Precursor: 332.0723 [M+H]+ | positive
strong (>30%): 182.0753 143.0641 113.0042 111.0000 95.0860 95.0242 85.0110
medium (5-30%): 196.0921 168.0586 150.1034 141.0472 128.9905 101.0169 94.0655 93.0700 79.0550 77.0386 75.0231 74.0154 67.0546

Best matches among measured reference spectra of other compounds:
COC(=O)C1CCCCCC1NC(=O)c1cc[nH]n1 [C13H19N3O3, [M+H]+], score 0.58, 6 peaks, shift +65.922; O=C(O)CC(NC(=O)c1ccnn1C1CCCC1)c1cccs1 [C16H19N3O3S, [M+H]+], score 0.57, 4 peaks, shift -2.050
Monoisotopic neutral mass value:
331.0645
Identify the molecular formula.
C14H18ClNO4S
What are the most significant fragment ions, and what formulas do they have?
111.0000 C6H4Cl+, 95.0860 C7H11+, 93.0700 C7H9+, 75.0231 C6H3+, 67.0546 C5H7+
Lost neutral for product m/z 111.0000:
C8H15NO4S
Notable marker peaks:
77.0386 = phenyl
Give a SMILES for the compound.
O=C(O)C1CCC(CNS(=O)(=O)c2ccc(Cl)cc2)CC1
MS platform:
Bruker timsTOF Pro 2
CE:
60 eV
Collision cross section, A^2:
180.4
